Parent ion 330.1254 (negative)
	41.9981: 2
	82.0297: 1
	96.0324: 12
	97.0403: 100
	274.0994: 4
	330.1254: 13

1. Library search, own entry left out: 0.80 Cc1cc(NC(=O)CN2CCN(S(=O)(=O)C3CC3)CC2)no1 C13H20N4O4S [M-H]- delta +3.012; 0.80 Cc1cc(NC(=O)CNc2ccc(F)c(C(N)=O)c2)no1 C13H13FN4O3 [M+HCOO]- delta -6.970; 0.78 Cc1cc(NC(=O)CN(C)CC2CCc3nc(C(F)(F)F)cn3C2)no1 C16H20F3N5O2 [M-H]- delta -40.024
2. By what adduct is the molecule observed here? [M-H]-
3. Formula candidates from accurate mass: C17H18FN3O3 (-1.6 ppm), C10H15F2N9O2 (+3.0 ppm), C10H18FN9OS (-3.7 ppm), C19H22ClNO2 (-3.7 ppm), C10H23F2N5OS2 (+4.4 ppm); 30 CHNOPSFCl formulas within 5 ppm
4. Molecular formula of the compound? C17H18FN3O3
5. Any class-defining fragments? 41.9981 = cyanate
6. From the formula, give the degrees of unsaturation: 10
7. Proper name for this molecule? 1-(2-fluorobenzoyl)-N-(5-methyl-1,2-oxazol-3-yl)piperidine-4-carboxamide
8. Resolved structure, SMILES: Cc1cc(NC(=O)C2CCN(C(=O)c3ccccc3F)CC2)no1
9. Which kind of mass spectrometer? Orbitrap ID-X
10. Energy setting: NCE 30
